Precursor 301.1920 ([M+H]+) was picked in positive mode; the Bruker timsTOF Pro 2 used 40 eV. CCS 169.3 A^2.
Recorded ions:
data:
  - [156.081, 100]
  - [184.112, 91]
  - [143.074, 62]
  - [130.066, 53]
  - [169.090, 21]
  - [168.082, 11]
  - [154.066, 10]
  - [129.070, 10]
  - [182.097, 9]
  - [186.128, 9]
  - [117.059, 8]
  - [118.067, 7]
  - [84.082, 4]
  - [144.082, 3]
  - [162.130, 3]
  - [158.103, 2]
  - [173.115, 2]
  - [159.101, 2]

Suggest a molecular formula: C18H24N2O2
Top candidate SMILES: O=C(O)CCCCN1CCCCC1c1cc2ccccc2[nH]1
Q: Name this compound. 5-[2-(1H-indol-2-yl)piperidin-1-yl]pentanoic acid
